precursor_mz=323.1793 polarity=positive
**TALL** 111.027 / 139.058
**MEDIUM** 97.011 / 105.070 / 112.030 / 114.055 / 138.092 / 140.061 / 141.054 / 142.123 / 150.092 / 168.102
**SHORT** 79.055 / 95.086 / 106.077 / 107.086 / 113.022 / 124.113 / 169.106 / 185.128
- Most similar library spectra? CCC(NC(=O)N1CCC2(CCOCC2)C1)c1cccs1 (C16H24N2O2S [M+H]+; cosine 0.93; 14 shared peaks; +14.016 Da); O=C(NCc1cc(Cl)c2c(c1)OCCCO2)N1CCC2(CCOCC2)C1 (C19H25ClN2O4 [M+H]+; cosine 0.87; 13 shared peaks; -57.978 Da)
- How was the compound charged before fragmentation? [M+H]+
- Monoisotopic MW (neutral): 322.1715
- Give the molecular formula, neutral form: C17H26N2O2S
- What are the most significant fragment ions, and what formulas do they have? 168.102 C9H14NO2+; 139.058 C8H11S+; 111.027 C6H7S+
- Give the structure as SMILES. CCC(NC(=O)N1CCC2(CCCOC2)C1)c1csc(C)c1
- Instrument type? Bruker timsTOF Pro 2
- CE: 40 eV
- Collision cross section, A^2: 182.1
